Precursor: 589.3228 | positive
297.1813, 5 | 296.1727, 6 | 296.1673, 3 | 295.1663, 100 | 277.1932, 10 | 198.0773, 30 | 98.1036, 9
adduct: [2M+H]+
neutral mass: 294.1580
formula: C15H22N2O4
precursor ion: C30H45N4O8+
fragments: 295.1663 C15H23N2O4+; 198.0773 C9H12NO4+
smiles: O=C(O)C1CCN(C(=O)C2CC(=O)N(C3CCCC3)C2)C1
instrument: Bruker timsTOF Pro 2
collision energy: 40 eV
ccs: 226.4
